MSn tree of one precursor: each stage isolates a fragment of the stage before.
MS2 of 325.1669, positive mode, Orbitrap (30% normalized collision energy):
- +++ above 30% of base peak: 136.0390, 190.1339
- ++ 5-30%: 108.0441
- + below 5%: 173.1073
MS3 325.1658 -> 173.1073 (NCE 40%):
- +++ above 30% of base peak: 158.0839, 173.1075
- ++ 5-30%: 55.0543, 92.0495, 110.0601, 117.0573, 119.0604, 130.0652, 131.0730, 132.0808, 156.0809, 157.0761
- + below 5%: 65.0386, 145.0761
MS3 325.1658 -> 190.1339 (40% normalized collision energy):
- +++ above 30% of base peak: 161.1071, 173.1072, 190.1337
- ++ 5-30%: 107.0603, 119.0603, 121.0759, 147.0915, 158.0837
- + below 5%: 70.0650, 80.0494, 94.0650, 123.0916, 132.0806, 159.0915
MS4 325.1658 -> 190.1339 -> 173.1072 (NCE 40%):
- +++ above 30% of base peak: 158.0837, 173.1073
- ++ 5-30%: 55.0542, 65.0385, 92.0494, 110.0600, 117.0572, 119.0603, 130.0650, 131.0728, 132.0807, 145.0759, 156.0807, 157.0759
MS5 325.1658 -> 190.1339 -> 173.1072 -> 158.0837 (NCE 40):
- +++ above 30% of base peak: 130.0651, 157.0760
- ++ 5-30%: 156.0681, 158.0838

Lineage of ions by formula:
C18H21N4O2+ -(C7H8N2O2)-> C11H13N2+
C18H21N4O2+ -(C7H5NO2)-> C11H16N3+ -(H3N)-> C11H13N2+ -(CH3)-> C10H10N2+
1. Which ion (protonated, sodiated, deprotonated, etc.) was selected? [M+H]+
2. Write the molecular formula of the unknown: C18H20N4O2
3. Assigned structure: O=C(Cn1ccccc1=O)N1Cc2ncccc2N2CCCC2C1
